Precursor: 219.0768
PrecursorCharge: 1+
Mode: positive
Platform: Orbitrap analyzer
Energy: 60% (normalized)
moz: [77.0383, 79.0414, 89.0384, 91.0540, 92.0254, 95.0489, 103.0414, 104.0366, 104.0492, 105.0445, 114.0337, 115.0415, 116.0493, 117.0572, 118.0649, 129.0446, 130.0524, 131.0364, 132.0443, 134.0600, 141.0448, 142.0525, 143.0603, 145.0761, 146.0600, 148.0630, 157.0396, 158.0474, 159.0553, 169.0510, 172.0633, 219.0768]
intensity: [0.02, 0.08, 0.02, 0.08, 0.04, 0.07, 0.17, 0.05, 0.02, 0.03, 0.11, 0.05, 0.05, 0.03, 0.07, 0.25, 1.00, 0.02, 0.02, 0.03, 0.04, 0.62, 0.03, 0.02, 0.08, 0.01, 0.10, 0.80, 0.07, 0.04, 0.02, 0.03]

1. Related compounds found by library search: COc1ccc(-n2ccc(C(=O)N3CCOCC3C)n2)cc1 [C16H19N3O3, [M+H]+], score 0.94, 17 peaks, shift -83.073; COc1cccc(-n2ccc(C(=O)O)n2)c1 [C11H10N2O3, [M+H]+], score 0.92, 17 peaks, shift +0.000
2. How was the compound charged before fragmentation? [M+H]+
3. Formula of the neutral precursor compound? C11H10N2O3
4. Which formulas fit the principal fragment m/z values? 159.0553 C9H7N2O+; 158.0474 C9H6N2O+; 157.0396 C9H5N2O+; 142.0525 C9H6N2+; 130.0524 C8H6N2+; 129.0446 C8H5N2+; 95.0489 C6H7O+; 91.0540 C7H7+
5. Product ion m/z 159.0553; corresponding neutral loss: C2H4O2
6. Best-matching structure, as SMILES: COc1ccc(-n2ccc(C(=O)O)n2)cc1
